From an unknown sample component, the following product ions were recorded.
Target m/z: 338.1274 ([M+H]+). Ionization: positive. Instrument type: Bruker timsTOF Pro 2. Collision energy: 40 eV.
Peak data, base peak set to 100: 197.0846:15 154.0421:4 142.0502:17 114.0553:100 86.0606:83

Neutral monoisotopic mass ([M+H]+): 338.1274 - 1.0073 = 337.1201 Da
61 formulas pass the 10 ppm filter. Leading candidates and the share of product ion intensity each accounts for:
C11H17F2N5O5 +1.0 ppm, 100%
C14H19N5O3S -2.2 ppm, 100%
C16H20ClN3O3 +2.4 ppm, 100%
C15H20N3O4P +2.9 ppm, 100%
C16H20ClN3O3 and C11H17F2N5O5 explain the fragments about equally well. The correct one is C16H20ClN3O3 (+2.4 ppm, RDBE 8).
Identify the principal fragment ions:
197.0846 C10H14ClN2+, loss of C6H7NO3
154.0421 C8H9ClN+, loss of C8H12N2O3
142.0502 C6H8NO3+, loss of C10H13ClN2
114.0553 C5H8NO2+, loss of C11H13ClN2O
86.0606 C4H8NO+, loss of C12H13ClN2O2
The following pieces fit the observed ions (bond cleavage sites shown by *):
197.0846 *N1CCN(c2cccc(Cl)c2)CC1
142.0502 *C(=O)CN1CCOCC1=O
114.0553 *CN1CCOCC1=O
This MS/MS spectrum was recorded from O=C(CN1CCOCC1=O)N1CCN(c2cccc(Cl)c2)CC1, which has the formula C16H20ClN3O3.
